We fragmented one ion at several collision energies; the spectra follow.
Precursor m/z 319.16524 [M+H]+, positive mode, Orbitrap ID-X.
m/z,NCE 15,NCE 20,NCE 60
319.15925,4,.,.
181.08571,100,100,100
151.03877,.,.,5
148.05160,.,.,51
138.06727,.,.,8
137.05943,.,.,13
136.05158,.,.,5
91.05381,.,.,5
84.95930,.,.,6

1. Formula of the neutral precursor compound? C17H22N2O4
2. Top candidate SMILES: COc1cc(CNCCOc2ccccn2)cc(OC)c1OC
